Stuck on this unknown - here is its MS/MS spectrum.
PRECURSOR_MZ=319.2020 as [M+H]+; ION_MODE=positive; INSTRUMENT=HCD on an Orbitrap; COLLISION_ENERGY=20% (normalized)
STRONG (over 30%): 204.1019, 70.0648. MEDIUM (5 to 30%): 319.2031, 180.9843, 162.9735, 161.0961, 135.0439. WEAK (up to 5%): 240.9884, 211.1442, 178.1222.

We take [M+H]+, so the intact neutral weighs 319.2020 - 1.0073 = 318.1947 Da.
Formula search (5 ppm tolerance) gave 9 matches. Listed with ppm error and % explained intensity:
C11H26N8OS -1.0 ppm, 75%
C18H26N2O3 +1.2 ppm, 86%
C13H27ClN6O +3.9 ppm, 78%
C12H27N6O2P +4.4 ppm, 53%
C18H26N2O3 is favoured by the fragmentation data (+1.2 ppm; RDBE 7).
The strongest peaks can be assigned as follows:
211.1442 C11H19N2O2+, loss of C7H8O
204.1019 C12H14NO2+, loss of C6H13NO
178.1222 C11H16NO+, loss of C7H11NO2
161.0961 C11H13O+, loss of C7H14N2O2
70.0648 C4H8N+, loss of C14H19NO3; pyrrolinium (proline/pyrrolidine immonium)
Fragment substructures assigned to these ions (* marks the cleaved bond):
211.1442 *C1CCCN1C(=O)NCC1CCOCC1
204.1019 *C(=O)N1CCCC1c1ccc(OC)cc1
178.1222 *N1CCCC1c1ccc(OC)cc1
161.0961 *CCCC(*)c1ccc(OC)cc1
The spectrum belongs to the C18H26N2O3 compound COc1ccc(C2CCCN2C(=O)NCC2CCOCC2)cc1.
